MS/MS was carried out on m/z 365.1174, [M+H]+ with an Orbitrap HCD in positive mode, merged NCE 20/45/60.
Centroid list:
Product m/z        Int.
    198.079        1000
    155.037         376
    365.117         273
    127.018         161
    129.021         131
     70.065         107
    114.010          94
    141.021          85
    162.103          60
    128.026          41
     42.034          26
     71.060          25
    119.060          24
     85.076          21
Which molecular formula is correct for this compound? C17H18ClFN4O2
Which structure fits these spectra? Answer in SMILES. COc1ccc(NC(=O)N2CCN(c3ccncc3Cl)CC2)cc1F
